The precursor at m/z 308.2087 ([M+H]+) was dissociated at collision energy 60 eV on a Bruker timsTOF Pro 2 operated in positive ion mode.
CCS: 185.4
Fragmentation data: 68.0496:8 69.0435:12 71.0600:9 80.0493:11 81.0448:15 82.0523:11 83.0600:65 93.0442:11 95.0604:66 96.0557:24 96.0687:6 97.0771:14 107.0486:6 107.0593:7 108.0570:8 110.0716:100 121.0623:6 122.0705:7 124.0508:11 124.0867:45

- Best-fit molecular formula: C15H25N5O2
- Which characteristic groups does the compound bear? lactam, urea, piperazine, pyrazole
- Annotated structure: O=C1CN(C(=O)NC(C)C(C)(C)C)CCN1c1cnn(C)c1
- What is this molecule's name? N-(3,3-dimethylbutan-2-yl)-4-(1-methyl-1H-pyrazol-4-yl)-3-oxopiperazine-1-carboxamide
